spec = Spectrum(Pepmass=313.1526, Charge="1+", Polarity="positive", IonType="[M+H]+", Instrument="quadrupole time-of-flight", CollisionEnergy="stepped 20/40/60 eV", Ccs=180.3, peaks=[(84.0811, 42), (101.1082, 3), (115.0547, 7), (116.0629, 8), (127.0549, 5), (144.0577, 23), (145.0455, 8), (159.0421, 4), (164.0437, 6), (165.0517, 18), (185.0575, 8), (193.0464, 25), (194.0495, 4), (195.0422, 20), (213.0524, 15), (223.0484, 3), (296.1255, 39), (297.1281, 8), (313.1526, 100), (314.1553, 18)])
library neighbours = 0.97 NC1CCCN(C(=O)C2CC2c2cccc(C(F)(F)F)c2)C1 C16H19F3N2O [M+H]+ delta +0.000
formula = C16H19F3N2O
precursor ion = C16H20F3N2O+
fragments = 296.1255 C16H17F3NO+, 193.0464 C11H7F2O+, 84.0811 C5H10N+
smiles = NCC1CCCN1C(=O)C1CC1c1cccc(C(F)(F)F)c1
